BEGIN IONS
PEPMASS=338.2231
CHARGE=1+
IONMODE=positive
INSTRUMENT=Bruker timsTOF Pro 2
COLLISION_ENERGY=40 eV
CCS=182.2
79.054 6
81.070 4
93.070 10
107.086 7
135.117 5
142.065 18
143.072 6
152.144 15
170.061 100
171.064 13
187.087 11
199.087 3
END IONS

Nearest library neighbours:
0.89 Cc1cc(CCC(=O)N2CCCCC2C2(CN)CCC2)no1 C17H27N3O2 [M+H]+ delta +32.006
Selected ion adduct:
[M+H]+
What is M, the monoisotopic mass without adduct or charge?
337.2154
Formula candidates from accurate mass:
C21H27N3O (+1.2 ppm), C13H31N5O3S (+3.2 ppm), C19H32NO2P (-3.7 ppm); 18 CHNOPSFCl formulas within 10 ppm
Molecular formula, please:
C21H27N3O
Which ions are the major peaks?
170.061 C11H8NO+; 152.144 C10H18N+; 142.065 C10H8N+
Annotated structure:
NCC1(C2CCCCN2C(=O)Cc2ccc3cnccc3c2)CCC1
